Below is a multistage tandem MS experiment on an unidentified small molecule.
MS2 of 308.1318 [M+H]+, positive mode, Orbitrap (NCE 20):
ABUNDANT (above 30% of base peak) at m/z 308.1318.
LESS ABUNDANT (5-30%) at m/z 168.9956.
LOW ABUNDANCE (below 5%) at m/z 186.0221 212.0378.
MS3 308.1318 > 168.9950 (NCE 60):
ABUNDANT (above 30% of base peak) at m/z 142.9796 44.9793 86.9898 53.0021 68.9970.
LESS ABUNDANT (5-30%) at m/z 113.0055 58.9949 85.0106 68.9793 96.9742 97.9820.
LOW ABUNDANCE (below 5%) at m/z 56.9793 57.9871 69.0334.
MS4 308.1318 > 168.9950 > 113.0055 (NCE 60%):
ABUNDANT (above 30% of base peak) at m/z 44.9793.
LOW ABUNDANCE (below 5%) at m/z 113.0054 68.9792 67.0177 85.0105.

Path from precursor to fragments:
C16H22NO3S+ -(C9H17N)-> C7H5O3S+ -(C2O2)-> C5H5OS+
- What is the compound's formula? C16H21NO3S
- Inferred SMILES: CC1CC2CCCCC2N1C(=O)c1scc2c1OCCO2
